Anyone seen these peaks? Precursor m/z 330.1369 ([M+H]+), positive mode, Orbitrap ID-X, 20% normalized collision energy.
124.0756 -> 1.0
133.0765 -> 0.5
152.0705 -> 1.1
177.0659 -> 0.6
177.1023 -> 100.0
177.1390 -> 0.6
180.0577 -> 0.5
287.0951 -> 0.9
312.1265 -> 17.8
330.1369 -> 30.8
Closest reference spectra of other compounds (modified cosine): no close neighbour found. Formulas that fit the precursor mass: C18H20ClN3O (+0.4 ppm), C8H18ClF2N9O (+1.6 ppm), C9H24N5O4PS (+2.9 ppm), C16H24FNOS2 (+3.9 ppm), C16H19N5OS (-4.3 ppm); 20 CHNOPSFCl formulas within 5 ppm. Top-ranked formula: C18H20ClN3O. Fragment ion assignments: 312.1265 C18H19ClN3+, 177.1023 C10H13N2O+. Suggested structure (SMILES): c1(CC)ccnc(C(=O)N2CCNC(c3ccc(Cl)cc3)C2)c1.
